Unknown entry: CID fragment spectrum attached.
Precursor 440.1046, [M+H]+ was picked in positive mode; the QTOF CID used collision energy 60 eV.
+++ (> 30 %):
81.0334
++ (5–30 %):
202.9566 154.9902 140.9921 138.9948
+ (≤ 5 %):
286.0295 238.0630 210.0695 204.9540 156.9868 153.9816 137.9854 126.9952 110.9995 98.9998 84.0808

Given [M+H]+, one obtains M = 440.1046 - 1.0073 = 439.0973 Da.
Accurate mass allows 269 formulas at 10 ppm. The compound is C19H22ClN3O5S (+1.0 ppm, 10 rings plus double bonds).
Product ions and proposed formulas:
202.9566 C7H4ClO3S+, loss of C12H19N3O2
138.9948 C7H4ClO+, loss of C12H19N3O4S
110.9995 C6H4Cl+, loss of C13H19N3O5S
81.0334 C5H5O+, loss of C14H18ClN3O4S
Likely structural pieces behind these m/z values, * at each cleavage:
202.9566 *C(=O)c1cc(S(*)(=O)=O)ccc1Cl
138.9948 *C(=O)c1cc(*)ccc1Cl
110.9995 *c1ccc(Cl)c(*)c1
81.0334 *Cc1ccco1
The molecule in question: 2-{[2-chloro-5-(piperidine-1-sulfonyl)phenyl]formamido}-N-[(furan-2-yl)methyl]acetamide (C19H22ClN3O5S), SMILES c1(S(=O)(=O)N2CCCCC2)ccc(Cl)c(C(=O)NCC(=O)NCc2ccco2)c1.
